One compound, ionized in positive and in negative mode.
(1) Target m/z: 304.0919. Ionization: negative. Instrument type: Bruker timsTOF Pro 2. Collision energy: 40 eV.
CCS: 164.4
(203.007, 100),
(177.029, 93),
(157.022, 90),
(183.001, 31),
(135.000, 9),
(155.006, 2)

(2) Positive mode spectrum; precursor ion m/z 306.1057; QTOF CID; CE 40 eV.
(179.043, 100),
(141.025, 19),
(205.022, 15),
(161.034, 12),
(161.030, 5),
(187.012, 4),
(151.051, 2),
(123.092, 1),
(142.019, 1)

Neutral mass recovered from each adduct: 305.0992 from 304.0919 as [M-H]-; 305.0984 from 306.1057 as [M+H]+.
1. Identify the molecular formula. C12H14F3N3O3
2. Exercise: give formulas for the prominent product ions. from the [M+H]+ precursor, 205.022 C7H4F3N2O2+, 187.012 C7H2F3N2O+, 179.043 C6H6F3N2O+, 161.034 C8H5N2O2+, 141.025 C6H3F2N2+
3. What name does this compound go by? 1-(oxan-4-yl)-3-[2-oxo-5-(trifluoromethyl)-1,2-dihydropyridin-3-yl]urea
4. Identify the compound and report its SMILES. O=C(Nc1cc(C(F)(F)F)c[nH]c1=O)NC1CCOCC1
